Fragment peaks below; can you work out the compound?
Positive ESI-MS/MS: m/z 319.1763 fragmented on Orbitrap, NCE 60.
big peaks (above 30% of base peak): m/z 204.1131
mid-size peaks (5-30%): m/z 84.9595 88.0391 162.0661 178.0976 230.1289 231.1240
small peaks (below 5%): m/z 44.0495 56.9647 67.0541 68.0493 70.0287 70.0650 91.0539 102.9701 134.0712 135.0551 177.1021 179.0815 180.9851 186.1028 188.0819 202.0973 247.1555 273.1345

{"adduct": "[M+H]+", "precursor_ion": "C16H23N4O3+", "fragments": "231.1240 C12H15N4O+; 230.1289 C13H16N3O+; 204.1131 C11H14N3O+; 162.0661 C8H8N3O+; 88.0391 C3H6NO2+", "formula": "C16H22N4O3", "smiles": "CCOC(=O)N1CCN(c2ncc3c(n2)CC(C)CC3=O)CC1"}
